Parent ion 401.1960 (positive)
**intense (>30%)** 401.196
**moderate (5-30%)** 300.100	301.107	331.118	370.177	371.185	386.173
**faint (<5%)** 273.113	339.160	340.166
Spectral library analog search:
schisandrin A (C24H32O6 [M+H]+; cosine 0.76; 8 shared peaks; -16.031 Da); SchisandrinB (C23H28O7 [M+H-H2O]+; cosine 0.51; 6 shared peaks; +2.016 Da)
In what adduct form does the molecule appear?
[M+H]+
Neutral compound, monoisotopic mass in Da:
400.1886
Possible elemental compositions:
C23H28O6 (+0.3 ppm), C24H32OS2 (-1.8 ppm), C16H34ClFN4S2 (-2.6 ppm), C24H24N4O2 (-3.0 ppm), C15H31F2N4O2PS (+3.5 ppm); 50 CHNOPSFCl formulas within 5 ppm
Determine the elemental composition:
C23H28O6
Chemical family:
Tannins / Hydrolyzable tannins
Give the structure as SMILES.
COc1cc2c(c(OC)c1OC)-c1c(cc3c(c1OC)OCO3)CC(C)C(C)C2
Proposed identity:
Schisandrin B
In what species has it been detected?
Schisandra chinensis, Schisandra sphenanthera and 9 more
MS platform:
Orbitrap ID-X
Which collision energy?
NCE 20%
